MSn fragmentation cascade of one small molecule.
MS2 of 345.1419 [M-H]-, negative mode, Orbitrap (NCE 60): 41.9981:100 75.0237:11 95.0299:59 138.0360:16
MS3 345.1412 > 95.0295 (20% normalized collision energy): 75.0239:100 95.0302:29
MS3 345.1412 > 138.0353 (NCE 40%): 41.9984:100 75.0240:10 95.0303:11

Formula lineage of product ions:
C19H19F2N2O2- -(C13H15FN2O2)-> C6H4F-
Formula: C19H20F2N2O2
SMILES: CC(C)(CNC(=O)c1cccc(F)c1)CNC(=O)c1cccc(F)c1
Library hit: 3-fluoro-N-{3-[(3-fluorobenzoyl)amino]-2,2-dimethylpropyl}benzamide
